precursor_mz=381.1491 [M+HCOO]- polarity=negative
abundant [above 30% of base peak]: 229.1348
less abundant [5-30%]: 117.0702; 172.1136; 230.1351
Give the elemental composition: C17H24N2O3S
Determine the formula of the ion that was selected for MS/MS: C18H25N2O5S-
Fragment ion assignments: 229.1348 C14H17N2O-, 172.1136 C12H14N-, 117.0702 C9H9-
Hydrogen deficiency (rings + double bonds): 7
Inferred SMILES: c1ccc2c(c1)CCC21CC1CNC(=O)N(C)CCS(C)(=O)=O
Compound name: 1-({2',3'-dihydrospiro[cyclopropane-1,1'-inden]-3-yl}methyl)-3-(2-methanesulfonylethyl)-3-methylurea
Instrument: Bruker timsTOF Pro 2
Which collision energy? 20/40/60 eV combined
Collision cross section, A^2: 191.3
